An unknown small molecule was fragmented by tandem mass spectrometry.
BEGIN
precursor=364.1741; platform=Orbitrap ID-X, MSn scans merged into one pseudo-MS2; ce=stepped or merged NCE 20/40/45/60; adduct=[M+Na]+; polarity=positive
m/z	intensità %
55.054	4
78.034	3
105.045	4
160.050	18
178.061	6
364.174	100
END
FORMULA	C18H23N5O2
GROUPS	amide, piperidine, pyrazole, pyrimidine
SMILES	n12ccc(C)nc1c(C(=O)N1CCCC(C(=O)NCC3CC3)C1)cn2
